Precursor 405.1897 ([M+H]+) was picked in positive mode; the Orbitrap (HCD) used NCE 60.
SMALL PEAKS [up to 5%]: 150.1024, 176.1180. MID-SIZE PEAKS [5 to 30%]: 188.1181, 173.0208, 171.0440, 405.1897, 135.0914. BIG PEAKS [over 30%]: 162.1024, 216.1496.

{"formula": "C21H23F3N4O", "smiles": "O=C(NC1CCN(c2cc3c(nn2)CCCC3)CC1)c1cccc(C(F)(F)F)c1", "name": "N-[1-(5,6,7,8-tetrahydrocinnolin-3-yl)piperidin-4-yl]-3-(trifluoromethyl)benzamide"}
